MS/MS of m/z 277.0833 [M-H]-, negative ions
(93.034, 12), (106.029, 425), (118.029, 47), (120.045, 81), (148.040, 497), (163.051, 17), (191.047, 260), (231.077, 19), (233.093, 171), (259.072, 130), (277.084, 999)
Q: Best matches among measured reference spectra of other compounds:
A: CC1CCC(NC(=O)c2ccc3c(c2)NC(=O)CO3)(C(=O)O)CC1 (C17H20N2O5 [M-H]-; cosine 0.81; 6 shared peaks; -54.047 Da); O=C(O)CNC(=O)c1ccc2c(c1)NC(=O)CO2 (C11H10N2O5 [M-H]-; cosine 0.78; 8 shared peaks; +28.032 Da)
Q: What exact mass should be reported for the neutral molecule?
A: 278.0903
Q: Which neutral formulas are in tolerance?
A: C9H10F4N6 (+1.0 ppm), C13H14N2O5 (+1.1 ppm), C6H17ClF2N6S (+5.0 ppm), C11H19FN2OS2 (-6.1 ppm), C11H13F3N2O3 (+9.9 ppm); 30 CHNOPSFCl formulas within 10 ppm
Q: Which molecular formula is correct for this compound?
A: C13H14N2O5
Q: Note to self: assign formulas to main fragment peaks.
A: 259.072 C13H11N2O4-, 233.093 C12H13N2O3-, 191.047 C9H7N2O3-, 148.040 C8H6NO2-, 106.029 C6H4NO-
Q: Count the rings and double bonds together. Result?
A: 8
Q: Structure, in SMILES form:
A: O=C(O)CCCNC(=O)c1ccc2c(c1)OCC(=O)N2
Q: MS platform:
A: Bruker timsTOF Pro 2
Q: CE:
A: 20/40/60 eV combined
Q: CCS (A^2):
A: 168.7
